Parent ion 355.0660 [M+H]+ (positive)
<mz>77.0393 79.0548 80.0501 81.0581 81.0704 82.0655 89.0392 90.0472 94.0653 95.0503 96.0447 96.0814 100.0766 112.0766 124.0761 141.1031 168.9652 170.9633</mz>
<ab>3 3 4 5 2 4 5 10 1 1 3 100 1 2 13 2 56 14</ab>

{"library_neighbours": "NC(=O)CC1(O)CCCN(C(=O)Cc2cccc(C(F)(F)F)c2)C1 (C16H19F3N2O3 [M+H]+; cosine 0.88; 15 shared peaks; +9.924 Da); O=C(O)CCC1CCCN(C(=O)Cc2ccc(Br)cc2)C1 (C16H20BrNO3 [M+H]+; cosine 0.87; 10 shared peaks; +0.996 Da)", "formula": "C15H19BrN2O3", "fragments": "168.9652 C7H6Br+, 124.0761 C7H10NO+, 96.0814 C6H10N+, 90.0472 C7H6+, 89.0392 C7H5+", "smiles": "NC(=O)CC1(O)CCCN(C(=O)Cc2cccc(Br)c2)C1", "instrument": "Bruker timsTOF Pro 2", "collision_energy": "60 eV", "ccs": "168.6"}
